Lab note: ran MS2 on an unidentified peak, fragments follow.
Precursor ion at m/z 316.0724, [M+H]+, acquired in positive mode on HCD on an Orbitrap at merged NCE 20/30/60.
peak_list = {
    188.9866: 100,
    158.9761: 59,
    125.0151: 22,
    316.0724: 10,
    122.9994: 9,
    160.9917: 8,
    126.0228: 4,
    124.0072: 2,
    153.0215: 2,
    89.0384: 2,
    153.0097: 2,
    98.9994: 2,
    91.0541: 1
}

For [M+H]+ the neutral molecule weighs 316.0724 - 1.0073 = 315.0651.
Note: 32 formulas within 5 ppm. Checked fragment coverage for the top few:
C11H15ClN5O2P -0.2 ppm, 100%
C12H15Cl2N5O -0.8 ppm, 100%
C7H12ClF2N7O3 -2.2 ppm, 95%
Fragment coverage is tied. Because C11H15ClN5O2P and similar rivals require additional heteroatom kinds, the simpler C12H15Cl2N5O is chosen (-0.8 ppm; RDBE 7).
Fragment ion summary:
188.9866 C8H7Cl2O+, loss of C4H9N5
160.9917 C7H7Cl2+, loss of C5H9N5O
158.9761 C7H5Cl2+, loss of C5H11N5O
126.0228 C7H7Cl+, loss of C5H9ClN5O
125.0151 C7H6Cl+, loss of C5H10ClN5O; chlorobenzyl
122.9994 C7H4Cl+, loss of C5H12ClN5O
Which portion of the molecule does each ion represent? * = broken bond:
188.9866 *Cc1cc(Cl)cc(Cl)c1OC
160.9917 *Cc1cc(Cl)cc(Cl)c1*
158.9761 *Cc1cc(Cl)cc(Cl)c1*
Formula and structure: C12H15Cl2N5O; CCCn1nnc(NCc2cc(Cl)cc(Cl)c2OC)n1
